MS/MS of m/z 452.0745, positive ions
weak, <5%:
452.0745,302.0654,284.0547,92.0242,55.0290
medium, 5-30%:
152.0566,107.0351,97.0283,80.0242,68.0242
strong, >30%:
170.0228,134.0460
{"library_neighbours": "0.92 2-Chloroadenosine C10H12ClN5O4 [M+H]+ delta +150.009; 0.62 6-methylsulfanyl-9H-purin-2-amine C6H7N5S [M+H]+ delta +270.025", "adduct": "[M+H]+", "formula": "C13H18ClN7O7S", "fragments": "170.0228 C5H5ClN5+; 134.0460 C5H4N5+; 97.0283 C5H5O2+; 55.0290 C2H3N2+", "class": "Purine nucleosides", "smiles": "CC(N)C(=O)NS(=O)(=O)OCC1OC(n2cnc3c(N)nc(Cl)nc32)C(O)C1O", "name": "Ascamycin", "instrument": "Orbitrap ID-X, MSn scans merged into one pseudo-MS2", "collision_energy": "stepped or merged NCE 15/20/40/60"}
